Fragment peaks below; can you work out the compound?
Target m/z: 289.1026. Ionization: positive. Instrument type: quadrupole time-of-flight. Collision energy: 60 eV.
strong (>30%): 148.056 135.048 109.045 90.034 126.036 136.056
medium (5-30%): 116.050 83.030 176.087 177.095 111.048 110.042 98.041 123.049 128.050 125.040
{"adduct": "[M+H]+", "formula": "C12H17FN2O3S", "smiles": "CNS(=O)(=O)c1ccc(NC2CCCC2O)c(F)c1"}
